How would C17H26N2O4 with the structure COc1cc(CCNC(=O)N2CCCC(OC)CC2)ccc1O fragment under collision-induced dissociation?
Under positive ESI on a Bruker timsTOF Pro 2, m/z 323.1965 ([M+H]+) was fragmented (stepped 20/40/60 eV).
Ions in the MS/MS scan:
s >30%:
156.1024 [C8H14NO2+] 102.0551 98.0967 [C6H12N+] 323.1970 [C17H27N2O4+]
m 5-30%:
130.1229 [C7H16NO+] 124.0761 [C7H10NO+] 96.0810 [C6H10N+] 291.1700 [C16H23N2O3+] 151.0757 [C9H11O2+] 81.0700 [C6H9+] 91.0543 [C7H7+]
w <5%:
79.0545 [C6H7+] 119.0495 [C8H7O+]
CCS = 174.3
